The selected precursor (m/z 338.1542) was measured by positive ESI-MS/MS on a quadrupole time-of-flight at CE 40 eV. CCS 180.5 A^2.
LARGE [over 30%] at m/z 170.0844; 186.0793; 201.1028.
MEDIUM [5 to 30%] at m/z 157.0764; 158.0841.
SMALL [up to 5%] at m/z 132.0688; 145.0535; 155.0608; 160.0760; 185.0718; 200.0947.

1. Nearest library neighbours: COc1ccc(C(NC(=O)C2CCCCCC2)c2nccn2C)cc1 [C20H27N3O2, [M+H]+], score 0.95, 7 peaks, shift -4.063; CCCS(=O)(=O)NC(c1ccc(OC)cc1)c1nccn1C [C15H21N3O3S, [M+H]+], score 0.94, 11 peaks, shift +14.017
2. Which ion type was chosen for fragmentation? [M+H]+
3. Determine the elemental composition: C16H23N3O3S
4. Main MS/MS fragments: 201.1028 C12H13N2O+, 186.0793 C11H10N2O+, 185.0718 C11H9N2O+, 158.0841 C10H10N2+, 157.0764 C10H9N2+
5. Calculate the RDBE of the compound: 7
6. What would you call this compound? N-[(4-methoxyphenyl)(1-methyl-1H-imidazol-2-yl)methyl]butane-1-sulfonamide
7. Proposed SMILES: Cn1ccnc1C(NS(=O)(=O)CCCC)c1ccc(OC)cc1
